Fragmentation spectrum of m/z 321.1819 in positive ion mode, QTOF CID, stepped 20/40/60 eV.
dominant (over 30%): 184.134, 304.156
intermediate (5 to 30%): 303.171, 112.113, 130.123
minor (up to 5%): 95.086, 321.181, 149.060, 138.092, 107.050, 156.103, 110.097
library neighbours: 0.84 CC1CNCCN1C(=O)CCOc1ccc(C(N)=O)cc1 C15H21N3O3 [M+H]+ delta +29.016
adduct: [M+H]+
neutral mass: 320.1736
formula: C17H24N2O4
fragments: 304.156 C17H22NO4+; 303.171 C17H23N2O3+; 184.134 C10H18NO2+; 149.060 C9H9O2+; 130.123 C7H16NO+; 112.113 C7H14N+; 95.086 C7H11+
smiles: NC(=O)c1ccc(OCCC(=O)N2CCCCC(CO)C2)cc1
